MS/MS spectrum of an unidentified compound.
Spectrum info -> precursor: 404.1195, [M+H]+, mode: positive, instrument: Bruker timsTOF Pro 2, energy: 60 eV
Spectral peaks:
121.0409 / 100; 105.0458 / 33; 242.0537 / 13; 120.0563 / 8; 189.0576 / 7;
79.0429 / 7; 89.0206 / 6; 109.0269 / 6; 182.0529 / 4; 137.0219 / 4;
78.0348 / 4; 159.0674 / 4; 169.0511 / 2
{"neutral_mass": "403.1117", "formula": "C16H12F3N9O", "rdbe": "14", "smiles": "FC(F)(F)C1(c2nc(-c3ccncc3)no2)CCN(c2nccn3nnnc23)C1"}
